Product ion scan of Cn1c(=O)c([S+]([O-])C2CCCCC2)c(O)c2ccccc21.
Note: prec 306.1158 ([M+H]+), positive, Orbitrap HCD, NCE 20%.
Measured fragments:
178.0317 11 C9H8NOS+
206.0264 100 C10H8NO2S+
224.0371 8 C10H10NO3S+
288.1047 4 C16H18NO2S+
306.1154 5 C16H20NO3S+
